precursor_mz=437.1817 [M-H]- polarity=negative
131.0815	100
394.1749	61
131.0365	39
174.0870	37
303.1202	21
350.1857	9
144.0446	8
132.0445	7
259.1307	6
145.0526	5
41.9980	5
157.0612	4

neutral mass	438.1903
formula	C23H26N4O5
fragments	394.1749 C22H24N3O4-; 350.1857 C21H24N3O2-; 303.1202 C15H17N3O4-; 174.0870 C6H12N3O3-; 131.0815 C5H11N2O2-
diagnostic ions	41.9980 = cyanate
class	Organic acids and derivatives > Carboxylic acids and derivatives > Amino acids, peptides, and analogues
smiles	NC(=O)NCCCC(NC(=O)Cn1ccc2ccc(OCc3ccccc3)cc21)C(=O)O
name	EiM08-12174
instrument	Orbitrap ID-X
collision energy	30% (normalized)
